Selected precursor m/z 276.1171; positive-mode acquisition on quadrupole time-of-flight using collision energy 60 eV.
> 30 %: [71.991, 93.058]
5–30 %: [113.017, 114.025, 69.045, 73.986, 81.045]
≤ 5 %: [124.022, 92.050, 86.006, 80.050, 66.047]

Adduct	[M+H]+
Precursor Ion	C14H18N3OS+
Formula	C14H17N3OS
Rdbe	8
Groups	amide; benzene ring; imidazole
Smiles	CC(C)C(=O)Nc1ccc(Sc2nccn2C)cc1
